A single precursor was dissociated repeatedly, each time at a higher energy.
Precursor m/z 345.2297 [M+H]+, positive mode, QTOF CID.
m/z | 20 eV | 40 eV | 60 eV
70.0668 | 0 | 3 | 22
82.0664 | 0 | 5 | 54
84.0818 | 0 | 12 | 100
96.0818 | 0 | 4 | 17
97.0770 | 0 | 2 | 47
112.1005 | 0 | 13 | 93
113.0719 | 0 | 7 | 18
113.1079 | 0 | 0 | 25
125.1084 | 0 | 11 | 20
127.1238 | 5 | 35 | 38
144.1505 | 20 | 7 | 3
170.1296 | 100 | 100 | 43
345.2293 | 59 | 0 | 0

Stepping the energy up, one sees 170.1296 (C8H16N3O+) lose its lead to 84.0818 (C5H10N+).
Can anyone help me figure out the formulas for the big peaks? 170.1296 C8H16N3O+; 144.1505 C7H18N3+; 127.1238 C7H15N2+; 125.1084 C7H13N2+; 113.1079 C6H13N2+; 113.0719 C5H9N2O+; 112.1005 C6H12N2+; 97.0770 C5H9N2+
Identify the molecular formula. C19H28N4O2
Which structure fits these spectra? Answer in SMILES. C#CCOc1ccc(CCNC(=O)NCC2CN(C)CCN2C)cc1
